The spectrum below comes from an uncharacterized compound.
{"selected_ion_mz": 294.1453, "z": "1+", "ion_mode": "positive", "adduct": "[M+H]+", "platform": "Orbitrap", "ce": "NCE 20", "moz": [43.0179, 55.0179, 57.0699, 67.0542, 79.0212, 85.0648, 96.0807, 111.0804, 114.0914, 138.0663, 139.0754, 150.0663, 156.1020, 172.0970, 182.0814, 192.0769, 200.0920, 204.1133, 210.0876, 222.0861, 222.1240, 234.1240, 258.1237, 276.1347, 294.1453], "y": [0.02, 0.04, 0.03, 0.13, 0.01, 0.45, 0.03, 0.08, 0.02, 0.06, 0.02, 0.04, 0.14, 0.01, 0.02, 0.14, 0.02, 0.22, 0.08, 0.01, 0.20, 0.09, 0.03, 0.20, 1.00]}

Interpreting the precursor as [M+H]+ gives M = 294.1453 - 1.0073, i.e. 293.1380 Da.
Of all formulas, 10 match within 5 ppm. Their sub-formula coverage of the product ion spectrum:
C14H19N3O4 +1.6 ppm, 97%
C11H20FN3O5 -2.3 ppm, 57%
C12H21F2N3OS +2.3 ppm, 58%
C9H20ClN7O2 +4.5 ppm, 86%
For C14H19N3O4, m/z 172.0970 corresponds to C8H14NO3+; C9H20ClN7O2 offers no such fragment.
Chosen: C14H19N3O4. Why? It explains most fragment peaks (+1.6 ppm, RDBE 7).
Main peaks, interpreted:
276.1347 C14H18N3O3+, loss of water (H2O)
234.1240 C12H16N3O2+, loss of acetic acid (C2H4O2)
222.1240 C11H16N3O2+, loss of C3H4O2
204.1133 C11H14N3O+, loss of C3H6O3
192.0769 C9H10N3O2+, loss of C5H10O2
156.1020 C8H14NO2+, loss of C6H6N2O2
111.0804 C7H11O+, loss of C7H9N3O3
85.0648 C5H9O+, loss of C9H11N3O3
67.0542 C5H7+, loss of C9H13N3O4
Here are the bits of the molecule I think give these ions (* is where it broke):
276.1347 *C(=O)CCN(CC1CCCO1)C(=O)c1cc(C)ncn1
234.1240 *CN(CC1CCCO1)C(=O)c1cc(C)ncn1
222.1240 *N(CC1CCCO1)C(=O)c1cc(C)ncn1
192.0769 *C(=O)CCN(*)C(=O)c1cc(C)ncn1
Match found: C14H19N3O4 / Cc1cc(C(=O)N(CCC(=O)O)CC2CCCO2)ncn1
